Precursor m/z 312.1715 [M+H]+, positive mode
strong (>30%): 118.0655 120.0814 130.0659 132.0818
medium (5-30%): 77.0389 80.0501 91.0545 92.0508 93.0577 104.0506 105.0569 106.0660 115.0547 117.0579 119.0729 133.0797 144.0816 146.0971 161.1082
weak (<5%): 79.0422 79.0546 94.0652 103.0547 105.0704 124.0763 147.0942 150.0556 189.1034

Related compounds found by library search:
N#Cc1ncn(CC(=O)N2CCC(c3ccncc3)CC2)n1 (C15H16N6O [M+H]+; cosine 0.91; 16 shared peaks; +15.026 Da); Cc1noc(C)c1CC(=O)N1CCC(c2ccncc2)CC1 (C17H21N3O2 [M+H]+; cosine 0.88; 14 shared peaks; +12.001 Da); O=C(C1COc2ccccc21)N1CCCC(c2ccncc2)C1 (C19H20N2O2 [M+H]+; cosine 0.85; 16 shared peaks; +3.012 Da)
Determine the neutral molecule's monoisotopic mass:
311.1634
Write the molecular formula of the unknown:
C18H21N3O2
Functional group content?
amide; pyridine; piperidine
Structure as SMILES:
O=C(c1noc2c1CCCC2)N1CCCC(c2ccncc2)C1
Instrument:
Bruker timsTOF Pro 2
Collision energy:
60 eV
CCS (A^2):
179.5
